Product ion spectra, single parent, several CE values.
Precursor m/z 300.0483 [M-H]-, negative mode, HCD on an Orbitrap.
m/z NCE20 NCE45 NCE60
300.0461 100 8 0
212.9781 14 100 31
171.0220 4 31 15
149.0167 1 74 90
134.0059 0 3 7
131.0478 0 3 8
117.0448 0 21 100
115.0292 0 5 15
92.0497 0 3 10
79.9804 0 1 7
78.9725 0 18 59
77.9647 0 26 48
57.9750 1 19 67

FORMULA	C11H15N3O3S2
SMILES	NS(=O)(=O)c1ccc(NC(=S)N2CCOCC2)cc1
